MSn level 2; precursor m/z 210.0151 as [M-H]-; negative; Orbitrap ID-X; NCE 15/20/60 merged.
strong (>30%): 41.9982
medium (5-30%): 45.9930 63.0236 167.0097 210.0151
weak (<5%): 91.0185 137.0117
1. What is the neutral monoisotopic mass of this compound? 211.0229
2. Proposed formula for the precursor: C7H4N3O5-
3. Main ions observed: 167.0097 C6H3N2O4-, 45.9930 NO2-, 41.9982 CNO-
4. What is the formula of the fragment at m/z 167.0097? C6H3N2O4-
5. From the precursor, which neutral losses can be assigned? CHNO (isocyanic acid) to 167.0097
6. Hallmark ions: 41.9982 = cyanate
7. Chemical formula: C7H5N3O5
8. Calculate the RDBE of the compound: 7
9. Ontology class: Benzene and substituted derivatives / Nitrobenzenes
10. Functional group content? amide; nitro; benzene ring
11. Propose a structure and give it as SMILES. c1([N+](=O)[O-])cc(C(N)=O)cc([N+](=O)[O-])c1
12. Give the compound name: 3,5-Dinitrobenzamide
